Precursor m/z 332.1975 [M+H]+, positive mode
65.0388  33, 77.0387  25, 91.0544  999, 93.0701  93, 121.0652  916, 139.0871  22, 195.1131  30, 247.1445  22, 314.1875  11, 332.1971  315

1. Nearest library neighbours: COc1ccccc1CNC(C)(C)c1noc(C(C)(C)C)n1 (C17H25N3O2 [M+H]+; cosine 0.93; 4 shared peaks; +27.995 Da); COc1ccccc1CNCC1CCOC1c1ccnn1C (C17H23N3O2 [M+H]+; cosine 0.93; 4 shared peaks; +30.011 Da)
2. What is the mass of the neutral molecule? 331.1896
3. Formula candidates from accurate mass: C18H25N3O3 (+1.9 ppm), C13H25F4N3O2 (+5.8 ppm), C15H26F5NO (-9.8 ppm); 23 CHNOPSFCl formulas within 10 ppm
4. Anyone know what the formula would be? C18H25N3O3
5. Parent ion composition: C18H26N3O3+
6. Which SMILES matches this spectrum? COCCn1cc(C2OCCC2NCc2ccccc2OC)cn1
7. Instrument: Bruker timsTOF Pro 2
8. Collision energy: stepped 20/40/60 eV
9. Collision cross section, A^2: 181.8
